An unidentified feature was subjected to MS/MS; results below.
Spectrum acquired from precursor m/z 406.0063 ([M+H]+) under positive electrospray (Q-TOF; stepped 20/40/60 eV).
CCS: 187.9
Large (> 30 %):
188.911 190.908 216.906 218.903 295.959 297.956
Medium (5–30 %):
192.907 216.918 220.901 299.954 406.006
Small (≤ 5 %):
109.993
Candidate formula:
C16H13BrClN5O
Annotated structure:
Cc1ccc(-n2nc(C)cc2NC(=O)c2ccc(Br)c(Cl)c2)nn1
What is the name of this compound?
4-bromo-3-chloro-N-[3-methyl-1-(6-methylpyridazin-3-yl)-1H-pyrazol-5-yl]benzamide
